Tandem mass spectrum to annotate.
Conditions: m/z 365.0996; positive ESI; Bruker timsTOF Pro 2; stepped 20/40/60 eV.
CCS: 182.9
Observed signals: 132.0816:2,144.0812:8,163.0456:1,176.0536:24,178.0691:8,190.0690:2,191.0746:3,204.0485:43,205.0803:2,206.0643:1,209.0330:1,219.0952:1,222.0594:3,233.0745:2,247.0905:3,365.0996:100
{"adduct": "[M+H]+", "formula": "C17H20N2O3S2", "smiles": "Cc1cc(C)c2c(C)c(C(=O)N3CCSCC3CC(=O)O)sc2n1", "name": "2-(4-{3,4,6-trimethylthieno[2,3-b]pyridine-2-carbonyl}thiomorpholin-3-yl)acetic acid"}
